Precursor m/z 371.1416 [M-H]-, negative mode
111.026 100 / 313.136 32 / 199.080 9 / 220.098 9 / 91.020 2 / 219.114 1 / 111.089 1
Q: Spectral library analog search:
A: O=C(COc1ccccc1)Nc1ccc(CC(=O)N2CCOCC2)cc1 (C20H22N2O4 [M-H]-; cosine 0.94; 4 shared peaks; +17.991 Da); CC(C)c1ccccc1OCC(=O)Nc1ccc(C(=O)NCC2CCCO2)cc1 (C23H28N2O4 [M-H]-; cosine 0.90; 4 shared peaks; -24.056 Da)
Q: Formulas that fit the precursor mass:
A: C20H21FN2O4 (+0.9 ppm), C22H25ClO3 (-0.9 ppm), C17H22F2N2O5 (-2.2 ppm), C11H20F4N8S (+5.6 ppm); 99 CHNOPSFCl formulas within 10 ppm
Q: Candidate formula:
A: C20H21FN2O4
Q: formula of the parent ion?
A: C20H20FN2O4-
Q: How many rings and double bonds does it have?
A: 11
Q: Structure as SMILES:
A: O=C(COc1ccc(F)cc1)Nc1ccc(CC(=O)N2CCOCC2)cc1
Q: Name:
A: 2-(4-fluorophenoxy)-N-{4-[2-(morpholin-4-yl)-2-oxoethyl]phenyl}acetamide
Q: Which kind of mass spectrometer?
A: Bruker timsTOF Pro 2
Q: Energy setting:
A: 40 eV
Q: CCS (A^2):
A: 195.2
